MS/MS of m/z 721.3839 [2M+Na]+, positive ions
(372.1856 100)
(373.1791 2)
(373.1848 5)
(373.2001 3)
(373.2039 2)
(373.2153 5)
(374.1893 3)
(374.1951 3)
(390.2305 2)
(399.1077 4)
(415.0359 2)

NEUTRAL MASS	349.1977
FORMULA	C16H26F3N3O2
INSTRUMENT	Bruker timsTOF Pro 2
COLLISION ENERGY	stepped 20/40/60 eV
